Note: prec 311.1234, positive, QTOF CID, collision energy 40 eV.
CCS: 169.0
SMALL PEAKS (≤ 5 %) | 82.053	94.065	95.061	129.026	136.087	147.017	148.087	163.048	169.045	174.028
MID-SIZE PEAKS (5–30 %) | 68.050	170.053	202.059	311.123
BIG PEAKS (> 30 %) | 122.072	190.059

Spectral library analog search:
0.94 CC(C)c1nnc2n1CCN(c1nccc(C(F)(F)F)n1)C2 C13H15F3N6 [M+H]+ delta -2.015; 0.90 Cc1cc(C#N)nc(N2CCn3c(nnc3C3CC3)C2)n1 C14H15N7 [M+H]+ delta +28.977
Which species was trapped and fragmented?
[M+H]+
Provide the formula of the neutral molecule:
C13H13F3N6
Seeing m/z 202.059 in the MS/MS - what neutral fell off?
C5H7N3
Enter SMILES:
FC(F)(F)c1ccnc(N2CCn3c(nnc3C3CC3)C2)n1
